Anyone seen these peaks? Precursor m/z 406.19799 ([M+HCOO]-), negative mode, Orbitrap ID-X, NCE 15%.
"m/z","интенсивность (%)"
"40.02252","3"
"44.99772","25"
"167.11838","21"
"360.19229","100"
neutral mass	361.2002
candidate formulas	C19H27N3O4 (-1.0 ppm), C15H31F3NO3P (+1.2 ppm), C12H27N9O2S (-2.9 ppm); 20 CHNOPSFCl formulas within 5 ppm
formula	C19H27N3O4
smiles	CCOc1cc(NC(=O)N2CCC(NC(=O)C3CC3)CC2)ccc1OC
